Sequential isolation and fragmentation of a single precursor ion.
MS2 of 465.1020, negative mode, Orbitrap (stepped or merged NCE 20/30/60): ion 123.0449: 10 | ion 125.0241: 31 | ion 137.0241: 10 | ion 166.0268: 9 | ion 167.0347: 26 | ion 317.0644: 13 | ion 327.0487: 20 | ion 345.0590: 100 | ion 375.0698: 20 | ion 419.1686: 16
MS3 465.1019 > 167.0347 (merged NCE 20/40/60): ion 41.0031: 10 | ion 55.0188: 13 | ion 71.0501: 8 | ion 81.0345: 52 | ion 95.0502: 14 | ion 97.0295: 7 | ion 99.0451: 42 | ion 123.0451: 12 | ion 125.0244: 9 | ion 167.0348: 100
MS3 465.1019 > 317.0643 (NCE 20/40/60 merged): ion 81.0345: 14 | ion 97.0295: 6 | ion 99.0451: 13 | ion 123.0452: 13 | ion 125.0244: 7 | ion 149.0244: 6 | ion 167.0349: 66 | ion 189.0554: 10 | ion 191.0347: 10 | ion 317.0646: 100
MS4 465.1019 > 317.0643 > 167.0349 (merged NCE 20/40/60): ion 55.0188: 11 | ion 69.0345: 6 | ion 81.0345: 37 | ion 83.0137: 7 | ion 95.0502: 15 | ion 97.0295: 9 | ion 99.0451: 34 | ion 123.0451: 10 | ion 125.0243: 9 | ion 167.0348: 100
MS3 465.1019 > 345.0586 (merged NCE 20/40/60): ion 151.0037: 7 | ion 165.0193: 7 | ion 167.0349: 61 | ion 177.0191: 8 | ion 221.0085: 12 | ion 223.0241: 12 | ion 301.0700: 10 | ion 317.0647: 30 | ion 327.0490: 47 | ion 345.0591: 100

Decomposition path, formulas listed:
C21H21O12- -(C13H14O8)-> C8H7O4-
C21H21O12- -(C5H8O5)-> C16H13O7- -(C8H6O3)-> C8H7O4-
adduct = [M-H]-
formula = C21H22O12
smiles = O=C1c2c(cc(O)c(C3OC(CO)C(O)C(O)C3O)c2O)OC(c2ccc(O)c(O)c2)C1O
name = Ulmoside A
